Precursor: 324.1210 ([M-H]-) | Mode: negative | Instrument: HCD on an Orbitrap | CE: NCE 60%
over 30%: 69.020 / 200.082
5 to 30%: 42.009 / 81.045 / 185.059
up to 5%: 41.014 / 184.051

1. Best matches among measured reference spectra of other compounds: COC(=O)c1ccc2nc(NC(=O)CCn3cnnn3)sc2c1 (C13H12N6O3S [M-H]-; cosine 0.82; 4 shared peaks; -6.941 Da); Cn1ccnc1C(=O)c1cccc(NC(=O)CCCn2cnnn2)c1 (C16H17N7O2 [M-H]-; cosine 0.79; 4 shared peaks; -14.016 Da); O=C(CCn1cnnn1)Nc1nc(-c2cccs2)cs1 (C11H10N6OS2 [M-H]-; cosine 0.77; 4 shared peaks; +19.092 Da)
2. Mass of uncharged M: 325.1287
3. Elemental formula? C15H15N7O2
4. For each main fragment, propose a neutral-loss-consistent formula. 200.082 C11H10N3O-, 81.045 C4H5N2-, 69.020 CHN4-
5. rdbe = 12
6. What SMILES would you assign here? Cn1ccnc1C(=O)c1ccc(NC(=O)CCn2cnnn2)cc1
